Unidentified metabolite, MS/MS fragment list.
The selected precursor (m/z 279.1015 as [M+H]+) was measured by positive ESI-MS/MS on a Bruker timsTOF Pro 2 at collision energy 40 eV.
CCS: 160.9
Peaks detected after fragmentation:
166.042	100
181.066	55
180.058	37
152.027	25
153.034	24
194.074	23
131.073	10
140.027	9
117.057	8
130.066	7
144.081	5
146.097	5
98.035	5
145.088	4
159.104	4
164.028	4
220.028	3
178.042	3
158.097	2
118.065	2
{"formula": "C13H15ClN4O", "groups": "aniline nitrogen, benzene ring, aryl chloride", "smiles": "O=c1nc(CN2CCCCc3c(Cl)cccc32)[nH][nH]1"}
